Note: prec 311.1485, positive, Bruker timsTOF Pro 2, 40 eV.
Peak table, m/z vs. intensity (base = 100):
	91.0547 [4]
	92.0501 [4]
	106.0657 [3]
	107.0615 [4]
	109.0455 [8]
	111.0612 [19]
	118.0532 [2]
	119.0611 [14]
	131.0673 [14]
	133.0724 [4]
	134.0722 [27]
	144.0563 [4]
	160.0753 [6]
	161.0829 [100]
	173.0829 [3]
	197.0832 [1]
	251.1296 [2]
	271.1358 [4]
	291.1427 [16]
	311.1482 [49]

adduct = [M+H]+
formula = C15H17F3N4
smiles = c1(NC2CCCC(C(F)(F)F)C2)cccc(-c2nnc[nH]2)c1
name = 3-(4H-1,2,4-triazol-3-yl)-N-[3-(trifluoromethyl)cyclohexyl]aniline
